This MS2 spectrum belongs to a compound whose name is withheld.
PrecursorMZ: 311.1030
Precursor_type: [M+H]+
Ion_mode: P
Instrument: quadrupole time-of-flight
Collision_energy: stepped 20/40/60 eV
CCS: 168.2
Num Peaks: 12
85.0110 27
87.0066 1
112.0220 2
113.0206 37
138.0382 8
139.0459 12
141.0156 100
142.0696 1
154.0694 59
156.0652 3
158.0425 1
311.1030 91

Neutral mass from [M+H]+: 311.1030 - 1.0073 = 310.0957 Da.
Elemental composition C15H16F2N2OS (+1.9 ppm, RDBE 8), picked from 59 formulas within 10 ppm.
Subformula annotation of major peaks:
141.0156 C7H3F2O+, loss of C8H14N2S
113.0206 C6H3F2+, loss of C9H14N2OS
Best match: C(CNC(=O)c1ccc(F)cc1F)c1csc(C(C)C)n1 [C15H16F2N2OS]
